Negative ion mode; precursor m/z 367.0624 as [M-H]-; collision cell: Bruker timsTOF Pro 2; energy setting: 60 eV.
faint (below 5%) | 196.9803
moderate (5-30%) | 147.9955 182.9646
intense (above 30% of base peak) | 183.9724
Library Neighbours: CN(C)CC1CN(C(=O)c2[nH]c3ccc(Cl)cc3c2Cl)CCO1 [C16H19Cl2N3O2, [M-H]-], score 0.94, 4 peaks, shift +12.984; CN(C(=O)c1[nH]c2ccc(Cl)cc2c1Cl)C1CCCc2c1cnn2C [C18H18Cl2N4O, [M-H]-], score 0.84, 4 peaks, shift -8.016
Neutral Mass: 368.0694
Candidate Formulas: C11H15F2N4O6P (-0.1 ppm), C17H18Cl2N2O3 (+0.6 ppm), C10H22FO9PS (-2.6 ppm), C13H18FO9P (+6.6 ppm); 171 CHNOPSFCl formulas within 10 ppm
Formula: C17H18Cl2N2O3
Precursor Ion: C17H17Cl2N2O3-
Name: 4-(3,5-dichloro-1H-indole-2-carbonyl)-1,9-dioxa-4-azaspiro[5.5]undecane
Smiles: O=C(c1[nH]c2ccc(Cl)cc2c1Cl)N1CCOC2(CCOCC2)C1
